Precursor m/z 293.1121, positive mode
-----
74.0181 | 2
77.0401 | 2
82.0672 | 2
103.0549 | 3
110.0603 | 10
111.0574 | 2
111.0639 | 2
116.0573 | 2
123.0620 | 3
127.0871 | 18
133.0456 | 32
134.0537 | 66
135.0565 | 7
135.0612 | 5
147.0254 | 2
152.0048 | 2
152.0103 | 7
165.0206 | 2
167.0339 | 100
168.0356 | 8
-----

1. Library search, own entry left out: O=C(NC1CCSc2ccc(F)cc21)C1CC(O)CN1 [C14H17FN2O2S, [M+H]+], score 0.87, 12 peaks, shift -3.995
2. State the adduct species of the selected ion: [M+H]+
3. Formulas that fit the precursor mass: C9H16F4N2O4 (+0.7 ppm), C15H17FN2OS (+0.9 ppm), C12H21O6P (-9.4 ppm); 36 CHNOPSFCl formulas within 10 ppm
4. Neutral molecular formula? C15H17FN2OS
5. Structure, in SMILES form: Cc1noc(C)c1CNC1CCSc2c(F)cccc21
6. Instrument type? Bruker timsTOF Pro 2
7. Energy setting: stepped 20/40/60 eV
8. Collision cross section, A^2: 164.9
